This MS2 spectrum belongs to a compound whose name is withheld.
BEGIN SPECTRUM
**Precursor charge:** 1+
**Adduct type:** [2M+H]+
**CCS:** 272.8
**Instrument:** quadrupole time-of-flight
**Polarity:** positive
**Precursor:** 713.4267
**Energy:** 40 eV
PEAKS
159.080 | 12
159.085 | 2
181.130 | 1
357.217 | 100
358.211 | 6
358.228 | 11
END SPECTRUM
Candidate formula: C21H28N2O3. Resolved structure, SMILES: NC(=O)C1CCOC1C1CCN(C(=O)c2ccc3c(c2)CCCC3)CC1.
